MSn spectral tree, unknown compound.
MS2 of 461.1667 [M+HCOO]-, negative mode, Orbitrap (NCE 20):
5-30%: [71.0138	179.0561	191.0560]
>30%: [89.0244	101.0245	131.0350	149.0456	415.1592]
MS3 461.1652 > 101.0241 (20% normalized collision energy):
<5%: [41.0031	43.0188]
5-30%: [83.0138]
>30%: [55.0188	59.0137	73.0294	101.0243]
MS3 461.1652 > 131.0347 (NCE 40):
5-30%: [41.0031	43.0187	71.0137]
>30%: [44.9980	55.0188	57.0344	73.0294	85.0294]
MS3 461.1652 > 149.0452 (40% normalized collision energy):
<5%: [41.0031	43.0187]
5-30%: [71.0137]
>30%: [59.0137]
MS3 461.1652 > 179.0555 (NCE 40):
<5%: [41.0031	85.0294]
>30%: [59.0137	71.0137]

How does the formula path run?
C20H29O12- -(C16H24O9)-> C4H5O3-
C20H29O12- -(C15H22O8)-> C5H7O4-
C20H29O12- -(C15H20O7)-> C5H9O5-
C20H29O12- -(C14H18O6)-> C6H11O6-
FORMULA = C19H28O10
CLASS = Organic oxygen compounds > Organooxygen compounds > Carbohydrates and carbohydrate conjugates
SMILES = OCC1OC(OCCc2ccccc2)C(OC2OCC(O)C(O)C2O)C(O)C1O
NAME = Phenethyl 2-O-(beta-D-xylopyranosyl)-beta-D-glucopyranoside
